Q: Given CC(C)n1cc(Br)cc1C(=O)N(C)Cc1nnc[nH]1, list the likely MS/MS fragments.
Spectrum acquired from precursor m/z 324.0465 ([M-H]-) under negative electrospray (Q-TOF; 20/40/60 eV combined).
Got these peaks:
m/z;rel. int. %
143.9454;100
324.0463;100
200.9669;87
243.0137;72
78.9189;17
185.9936;2
CCS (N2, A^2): 166.6
